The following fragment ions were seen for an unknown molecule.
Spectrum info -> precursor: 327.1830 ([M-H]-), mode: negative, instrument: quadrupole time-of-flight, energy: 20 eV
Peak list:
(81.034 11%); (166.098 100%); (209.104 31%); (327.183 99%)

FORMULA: C18H24N4O2
SMILES: Cc1cccc(CCNC(=O)Nc2cnn(CC3CCCO3)c2)c1
